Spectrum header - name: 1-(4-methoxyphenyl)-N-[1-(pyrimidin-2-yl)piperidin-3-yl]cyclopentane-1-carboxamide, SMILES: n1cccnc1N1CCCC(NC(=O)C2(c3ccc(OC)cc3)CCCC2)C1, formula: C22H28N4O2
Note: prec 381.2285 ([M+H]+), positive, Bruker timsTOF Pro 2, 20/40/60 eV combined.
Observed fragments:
91.0553 <3>(C7H7+) 121.0658 <79>(C8H9O+) 134.0727 <6>(C7H8N3+) 162.1035 <13>(C9H12N3+)
175.1128 <100>(C12H15O+) 381.2293 <98>(C22H29N4O2+)
